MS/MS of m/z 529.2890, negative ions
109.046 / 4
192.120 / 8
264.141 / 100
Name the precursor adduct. [2M-H]-. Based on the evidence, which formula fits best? C15H20FNO2. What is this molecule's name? 3-{4-[(4-fluorophenyl)methyl]piperidin-1-yl}propanoic acid. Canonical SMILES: c1cc(F)ccc1CC1CCN(CCC(=O)O)CC1. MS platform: Bruker timsTOF Pro 2. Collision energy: 40 eV. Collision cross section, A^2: 231.4.
